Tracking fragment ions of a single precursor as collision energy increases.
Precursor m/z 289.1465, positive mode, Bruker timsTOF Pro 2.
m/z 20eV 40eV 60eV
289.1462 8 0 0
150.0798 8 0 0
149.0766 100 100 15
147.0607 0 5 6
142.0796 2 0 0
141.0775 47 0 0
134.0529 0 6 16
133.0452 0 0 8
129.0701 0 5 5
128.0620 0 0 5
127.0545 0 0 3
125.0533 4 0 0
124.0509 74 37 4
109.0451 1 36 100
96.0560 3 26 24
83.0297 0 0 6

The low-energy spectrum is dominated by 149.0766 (C10H10F+), the high-energy spectrum by 109.0451 (C7H6F+).
- Adduct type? [M+H]+
- Proposed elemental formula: C15H17FN4O
- What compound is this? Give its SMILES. C1(NC(=O)CCc2nnc[nH]2)CCCc2ccc(F)cc21
- Best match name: N-[(1R)-7-fluoro-1,2,3,4-tetrahydronaphthalen-1-yl]-3-(4H-1,2,4-triazol-3-yl)propanamide
